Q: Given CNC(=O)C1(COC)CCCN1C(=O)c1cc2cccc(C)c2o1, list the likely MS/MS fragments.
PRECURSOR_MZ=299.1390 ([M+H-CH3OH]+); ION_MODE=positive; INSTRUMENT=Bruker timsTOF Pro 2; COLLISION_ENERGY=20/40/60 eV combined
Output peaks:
above 30% of base peak: m/z 103.054 [C8H7+] 159.044 [C10H7O2+] 299.140 [C17H19N2O3+]
5-30%: m/z 77.038 [C6H5+] 240.103 [C15H14NO2+] 256.098 [C15H14NO3+] 272.128 [C16H18NO3+]
below 5%: m/z 82.065 [C5H8N+] 145.065 212.107 [C14H14NO+] 213.115 [C14H15NO+] 258.112 [C15H16NO3+]
Ion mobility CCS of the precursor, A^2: 169.3
